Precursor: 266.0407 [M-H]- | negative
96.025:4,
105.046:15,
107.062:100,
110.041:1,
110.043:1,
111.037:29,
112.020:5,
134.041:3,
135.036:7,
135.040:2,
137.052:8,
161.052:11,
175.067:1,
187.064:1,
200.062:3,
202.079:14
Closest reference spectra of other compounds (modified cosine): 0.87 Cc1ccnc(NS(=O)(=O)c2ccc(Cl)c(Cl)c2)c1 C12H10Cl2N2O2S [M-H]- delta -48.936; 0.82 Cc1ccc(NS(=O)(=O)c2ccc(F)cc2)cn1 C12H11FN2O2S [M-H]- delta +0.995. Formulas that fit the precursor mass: C11H10FN3O2S (+0.8 ppm), C8H11F2N3O3S (-3.5 ppm), C10H9N3O6 (-4.3 ppm), C9H15FNO3PS (-5.4 ppm), C5H13Cl2F2N5O (+5.4 ppm); 33 CHNOPSFCl formulas within 10 ppm. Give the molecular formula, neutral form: C11H10FN3O2S. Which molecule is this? 5-fluoro-N-(4-methylpyridin-2-yl)pyridine-3-sulfonamide. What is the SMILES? O=S(=O)(Nc1cc(C)ccn1)c1cncc(F)c1. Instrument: Bruker timsTOF Pro 2. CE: 40 eV. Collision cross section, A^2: 154.7.
